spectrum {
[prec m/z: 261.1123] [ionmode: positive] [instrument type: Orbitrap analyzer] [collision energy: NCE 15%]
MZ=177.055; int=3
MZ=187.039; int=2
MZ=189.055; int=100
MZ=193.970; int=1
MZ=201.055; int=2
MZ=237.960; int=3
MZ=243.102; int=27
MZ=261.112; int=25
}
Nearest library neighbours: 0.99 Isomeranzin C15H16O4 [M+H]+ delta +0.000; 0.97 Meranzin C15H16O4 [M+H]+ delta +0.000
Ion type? [M+H-H2O]+
Molecular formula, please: C15H18O5
Which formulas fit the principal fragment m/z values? 243.102 C15H15O3+, 189.055 C11H9O3+
Annotated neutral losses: H2O (water) to 243.102
Class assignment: Phenylpropanoids and polyketides / Coumarins and derivatives
What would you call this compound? Meranzin
Output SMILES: COc1ccc2ccc(=O)oc2c1CC(O)C(C)(C)O
Reported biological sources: Murraya paniculata, Phebalium tuberculosum and 6 more
